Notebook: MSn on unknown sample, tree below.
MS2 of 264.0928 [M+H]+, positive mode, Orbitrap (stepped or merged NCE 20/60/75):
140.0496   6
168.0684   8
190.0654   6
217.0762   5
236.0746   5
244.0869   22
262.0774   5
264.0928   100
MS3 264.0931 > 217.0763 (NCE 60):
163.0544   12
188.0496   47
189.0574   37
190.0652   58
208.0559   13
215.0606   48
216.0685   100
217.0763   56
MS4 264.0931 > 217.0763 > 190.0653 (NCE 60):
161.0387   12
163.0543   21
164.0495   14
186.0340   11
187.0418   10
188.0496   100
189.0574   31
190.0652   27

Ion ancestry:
C16H11FN3+ -(CH2FN)-> C15H9N2+ -(CHN)-> C14H8N+
{"formula": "C16H10FN3", "class": "Pyridoindoles", "smiles": "Fc1ccc(-c2ccc3c(c2)[nH]c2ccncc23)cn1"}
